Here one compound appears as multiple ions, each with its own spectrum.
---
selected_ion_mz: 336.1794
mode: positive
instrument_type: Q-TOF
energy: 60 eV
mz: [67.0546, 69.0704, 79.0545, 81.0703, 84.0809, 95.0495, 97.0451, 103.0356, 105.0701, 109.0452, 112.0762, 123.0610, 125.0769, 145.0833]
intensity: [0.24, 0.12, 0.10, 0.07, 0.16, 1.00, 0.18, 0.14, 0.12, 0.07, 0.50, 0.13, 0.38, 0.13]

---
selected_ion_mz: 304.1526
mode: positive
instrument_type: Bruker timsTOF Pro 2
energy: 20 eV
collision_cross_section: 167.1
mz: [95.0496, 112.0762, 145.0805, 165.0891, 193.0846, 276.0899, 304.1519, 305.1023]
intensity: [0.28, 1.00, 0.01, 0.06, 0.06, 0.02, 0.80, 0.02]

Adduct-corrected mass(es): 335.1721 from 336.1794 as [M+H]+; 335.1715 from 304.1526 as [M+H-CH3OH]+.
Formula	C16H24F3NO3
Fragments	from the [M+H]+ precursor, 112.0762 C6H10NO+; 97.0451 C6H6F+; 95.0495 C6H7O+; 84.0809 C5H10N+; 67.0546 C5H7+
Smiles	COC(=O)C1CCCC1NC(=O)CC1CCC(C(F)(F)F)CC1
